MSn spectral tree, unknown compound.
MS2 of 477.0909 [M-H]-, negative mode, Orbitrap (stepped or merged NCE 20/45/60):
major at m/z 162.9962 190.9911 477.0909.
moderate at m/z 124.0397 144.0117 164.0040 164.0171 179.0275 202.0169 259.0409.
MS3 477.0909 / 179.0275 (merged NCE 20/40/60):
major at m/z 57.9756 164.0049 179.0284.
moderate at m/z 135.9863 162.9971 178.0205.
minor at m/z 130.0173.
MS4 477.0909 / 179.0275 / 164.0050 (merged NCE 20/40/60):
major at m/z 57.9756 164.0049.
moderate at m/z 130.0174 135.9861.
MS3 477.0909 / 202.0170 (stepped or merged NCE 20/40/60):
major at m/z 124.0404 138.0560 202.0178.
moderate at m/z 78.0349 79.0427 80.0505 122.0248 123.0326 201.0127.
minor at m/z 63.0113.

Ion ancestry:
C20H21N4O6S2-, minus C12H14N2O5S gives C8H7N2OS-, minus CH3 gives C7H4N2OS-
C20H21N4O6S2-, minus C13H13N3O2S gives C7H8NO4S-
Identify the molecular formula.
C20H22N4O6S2
Identify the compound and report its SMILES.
COC(=O)c1cc(S(=O)(=O)N2CCCC2C(=O)Nc2nc3ccc(OC)cc3s2)cn1C
